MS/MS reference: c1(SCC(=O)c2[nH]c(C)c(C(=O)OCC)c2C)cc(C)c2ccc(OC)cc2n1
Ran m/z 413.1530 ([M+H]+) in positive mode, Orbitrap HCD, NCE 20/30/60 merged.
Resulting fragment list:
116.050	2
134.060	6
152.071	6
160.089	4
172.076	12
190.087	19
202.087	2
218.064	45
246.058	100
413.153	6
